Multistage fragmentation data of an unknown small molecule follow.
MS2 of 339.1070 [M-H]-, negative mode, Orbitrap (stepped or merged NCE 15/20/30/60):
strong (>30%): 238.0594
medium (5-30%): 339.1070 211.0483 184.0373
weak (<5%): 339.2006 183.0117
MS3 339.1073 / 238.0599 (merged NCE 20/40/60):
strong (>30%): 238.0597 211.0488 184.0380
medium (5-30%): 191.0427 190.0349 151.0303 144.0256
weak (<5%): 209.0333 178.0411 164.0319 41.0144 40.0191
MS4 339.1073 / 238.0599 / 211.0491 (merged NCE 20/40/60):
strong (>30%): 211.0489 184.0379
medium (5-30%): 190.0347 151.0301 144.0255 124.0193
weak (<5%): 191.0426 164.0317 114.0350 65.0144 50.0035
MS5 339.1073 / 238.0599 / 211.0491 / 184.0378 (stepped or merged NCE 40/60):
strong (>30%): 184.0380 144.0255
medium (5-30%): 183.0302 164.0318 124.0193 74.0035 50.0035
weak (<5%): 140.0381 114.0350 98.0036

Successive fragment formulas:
C15H14F3N4O2-, minus C4H7NO2 gives C11H7F3N3-, minus CHN gives C10H6F3N2-, minus CHN gives C9H5F3N-
FORMULA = C15H15F3N4O2
SMILES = CC(CO)NC(=O)Nc1cnc(-c2cccc(C(F)(F)F)c2)cn1
